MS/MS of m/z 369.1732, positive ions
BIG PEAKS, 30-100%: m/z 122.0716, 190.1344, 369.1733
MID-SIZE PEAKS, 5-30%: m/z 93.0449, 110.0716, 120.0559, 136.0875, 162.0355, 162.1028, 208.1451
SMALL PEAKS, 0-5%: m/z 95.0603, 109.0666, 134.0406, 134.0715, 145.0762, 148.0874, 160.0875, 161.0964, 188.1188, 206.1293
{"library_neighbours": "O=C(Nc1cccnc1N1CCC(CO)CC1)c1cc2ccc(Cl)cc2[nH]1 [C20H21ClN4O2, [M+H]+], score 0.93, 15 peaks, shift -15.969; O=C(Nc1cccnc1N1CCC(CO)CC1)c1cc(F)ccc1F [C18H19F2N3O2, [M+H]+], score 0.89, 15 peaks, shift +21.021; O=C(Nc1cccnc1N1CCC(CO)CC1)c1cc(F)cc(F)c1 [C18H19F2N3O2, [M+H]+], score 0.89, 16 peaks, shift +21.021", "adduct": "[M+H]+", "candidate_formulas": "C17H22F2N4O3 (-0.2 ppm), C20H21FN4O2 (+2.9 ppm), C20H30ClO2P (-3.5 ppm); 69 CHNOPSFCl formulas within 10 ppm", "formula": "C20H21FN4O2", "fragments": "190.1344 C11H16N3+; 136.0875 C7H10N3+; 122.0716 C6H8N3+", "rdbe": "12", "smiles": "O=C(Nc1cccnc1N1CCC(CO)CC1)c1cc2c(F)cccc2[nH]1", "instrument": "Bruker timsTOF Pro 2", "collision_energy": "20/40/60 eV combined", "ccs": "186.6"}
